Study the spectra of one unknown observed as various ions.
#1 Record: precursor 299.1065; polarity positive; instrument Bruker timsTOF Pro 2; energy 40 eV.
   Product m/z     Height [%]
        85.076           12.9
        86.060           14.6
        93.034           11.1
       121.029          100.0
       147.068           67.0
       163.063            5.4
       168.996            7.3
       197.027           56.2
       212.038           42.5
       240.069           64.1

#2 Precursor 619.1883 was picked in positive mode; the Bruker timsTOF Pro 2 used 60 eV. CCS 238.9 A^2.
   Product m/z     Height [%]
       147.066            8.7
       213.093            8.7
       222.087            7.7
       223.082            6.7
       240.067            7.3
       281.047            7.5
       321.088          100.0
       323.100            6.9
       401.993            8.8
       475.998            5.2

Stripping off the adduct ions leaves 298.0992 from 299.1065 as [M+H]+, 298.0995 from 619.1883 as [2M+Na]+.
Q: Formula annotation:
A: C13H18N2O4S
Q: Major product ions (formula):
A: from the [2M+Na]+ precursor, 321.088 C13H18N2NaO4S+
Q: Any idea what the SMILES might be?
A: CCS(=O)(=O)c1ccc(C(=O)NCCNC(C)=O)cc1
Q: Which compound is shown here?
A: N-(2-{[4-(ethanesulfonyl)phenyl]formamido}ethyl)acetamide
